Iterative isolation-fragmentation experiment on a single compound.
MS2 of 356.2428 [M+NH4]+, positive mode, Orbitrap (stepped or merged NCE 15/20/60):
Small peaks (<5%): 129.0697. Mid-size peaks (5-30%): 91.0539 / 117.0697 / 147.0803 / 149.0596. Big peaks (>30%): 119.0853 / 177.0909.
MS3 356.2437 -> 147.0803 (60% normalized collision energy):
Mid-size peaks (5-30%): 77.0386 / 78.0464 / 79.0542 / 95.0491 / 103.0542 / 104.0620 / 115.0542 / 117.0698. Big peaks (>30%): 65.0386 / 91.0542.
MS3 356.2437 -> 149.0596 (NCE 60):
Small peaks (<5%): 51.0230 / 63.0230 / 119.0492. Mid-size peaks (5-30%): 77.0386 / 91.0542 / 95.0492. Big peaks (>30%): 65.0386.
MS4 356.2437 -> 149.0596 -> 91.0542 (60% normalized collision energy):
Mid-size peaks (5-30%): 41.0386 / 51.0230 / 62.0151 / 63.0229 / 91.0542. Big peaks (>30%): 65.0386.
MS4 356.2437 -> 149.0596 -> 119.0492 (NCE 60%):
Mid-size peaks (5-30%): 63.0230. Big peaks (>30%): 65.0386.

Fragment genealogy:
C19H34NO5+ -(C9H23NO4)-> C10H11O+
C19H34NO5+ -(C10H25NO3)-> C9H9O2+ -(C2H2O2)-> C7H7+
C19H34NO5+ -(C10H25NO3)-> C9H9O2+ -(CH2O)-> C8H7O+
Q: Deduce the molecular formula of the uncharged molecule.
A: C19H30O5
Q: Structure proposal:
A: CCCCOCCOCCOCc1cc2c(cc1CCC)OCO2
Q: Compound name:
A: Piperonyl butoxide
